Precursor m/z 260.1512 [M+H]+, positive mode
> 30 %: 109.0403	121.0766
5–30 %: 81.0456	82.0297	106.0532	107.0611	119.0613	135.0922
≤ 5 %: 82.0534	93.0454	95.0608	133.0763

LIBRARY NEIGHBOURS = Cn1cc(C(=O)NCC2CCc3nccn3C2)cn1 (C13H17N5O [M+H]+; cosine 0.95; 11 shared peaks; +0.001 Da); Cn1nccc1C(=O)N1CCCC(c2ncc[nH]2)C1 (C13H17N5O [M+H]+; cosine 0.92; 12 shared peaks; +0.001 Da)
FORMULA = C13H17N5O
PRECURSOR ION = C13H18N5O+
FRAGMENTS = 121.0766 C7H9N2+; 119.0613 C7H7N2+; 109.0403 C5H5N2O+
SMILES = n1ccn2c1CC(CNC(=O)c1cnn(C)c1)CC2
INSTRUMENT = Bruker timsTOF Pro 2
COLLISION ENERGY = 60 eV
CCS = 161.1
